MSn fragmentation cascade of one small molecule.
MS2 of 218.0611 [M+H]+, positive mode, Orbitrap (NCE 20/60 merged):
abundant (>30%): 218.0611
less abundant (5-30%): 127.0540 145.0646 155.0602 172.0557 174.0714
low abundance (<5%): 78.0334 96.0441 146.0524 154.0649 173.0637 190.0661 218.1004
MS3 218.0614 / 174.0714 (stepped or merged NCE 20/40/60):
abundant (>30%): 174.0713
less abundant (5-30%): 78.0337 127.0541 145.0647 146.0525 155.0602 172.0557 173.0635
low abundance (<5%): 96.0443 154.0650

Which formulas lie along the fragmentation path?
C12H9FNO2+, minus CO2 gives C11H9FN+
Proposed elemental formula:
C12H8FNO2
Structure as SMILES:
C(=O)(O)c1ccc(-c2ccncc2)c(F)c1
